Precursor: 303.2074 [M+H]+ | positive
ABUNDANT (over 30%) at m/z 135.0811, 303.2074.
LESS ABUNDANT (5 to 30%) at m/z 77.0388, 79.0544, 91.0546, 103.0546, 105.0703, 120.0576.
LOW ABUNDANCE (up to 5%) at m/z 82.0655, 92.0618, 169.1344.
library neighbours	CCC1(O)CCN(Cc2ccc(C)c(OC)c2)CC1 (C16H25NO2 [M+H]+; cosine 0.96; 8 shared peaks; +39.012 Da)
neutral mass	302.1994
formula	C18H26N2O2
precursor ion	C18H27N2O2+
fragments	135.0811 C9H11O+, 120.0576 C8H8O+, 105.0703 C8H9+, 103.0546 C8H7+, 92.0618 C7H8+, 91.0546 C7H7+, 79.0544 C6H7+, 77.0388 C6H5+
groups	amide; methoxy; tertiary amine; benzene ring; piperidine
smiles	COc1cc(CN2CCC(NC(=O)C3CC3)CC2)ccc1C
instrument	Bruker timsTOF Pro 2
collision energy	stepped 20/40/60 eV
ccs	174.9
